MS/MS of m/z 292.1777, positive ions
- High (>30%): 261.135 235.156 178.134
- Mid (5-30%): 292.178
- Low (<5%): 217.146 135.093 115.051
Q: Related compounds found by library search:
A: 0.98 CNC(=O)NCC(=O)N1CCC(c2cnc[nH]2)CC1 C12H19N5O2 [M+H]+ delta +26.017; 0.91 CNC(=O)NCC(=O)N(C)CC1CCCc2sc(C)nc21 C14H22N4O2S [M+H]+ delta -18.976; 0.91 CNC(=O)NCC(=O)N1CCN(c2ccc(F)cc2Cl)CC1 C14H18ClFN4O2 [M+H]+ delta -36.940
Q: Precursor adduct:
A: [M+H]+
Q: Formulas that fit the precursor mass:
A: C14H21N5O2 (+3.1 ppm), C9H22ClN9 (+6.0 ppm), C11H25N5O2S (-8.5 ppm); 10 CHNOPSFCl formulas within 10 ppm
Q: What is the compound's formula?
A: C14H21N5O2
Q: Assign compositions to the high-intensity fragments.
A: 261.135 C13H17N4O2+; 235.156 C12H19N4O+; 178.134 C10H16N3+
Q: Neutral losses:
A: CH5N (methylamine) to 261.135
Q: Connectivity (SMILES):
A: CNC(=O)NCC(=O)N1CCN(Cc2ccccn2)CC1
Q: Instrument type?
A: Bruker timsTOF Pro 2
Q: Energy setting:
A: 20 eV
Q: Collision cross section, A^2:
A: 164.6
